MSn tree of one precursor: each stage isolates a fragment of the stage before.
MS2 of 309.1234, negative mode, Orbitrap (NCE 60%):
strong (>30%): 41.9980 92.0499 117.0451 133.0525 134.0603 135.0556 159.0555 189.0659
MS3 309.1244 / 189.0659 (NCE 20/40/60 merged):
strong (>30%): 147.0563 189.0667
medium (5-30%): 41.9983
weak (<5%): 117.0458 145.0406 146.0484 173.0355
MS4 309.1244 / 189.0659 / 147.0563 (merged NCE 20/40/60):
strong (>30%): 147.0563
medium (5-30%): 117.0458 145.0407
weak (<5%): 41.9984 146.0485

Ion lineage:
C18H17N2O3-, minus C8H8O gives C10H9N2O2-, minus C2H2O gives C8H7N2O-
ADDUCT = [M-H]-
FORMULA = C18H18N2O3
SMILES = CC(=O)Nc1ccc(C(=O)NCC2COc3ccccc32)cc1
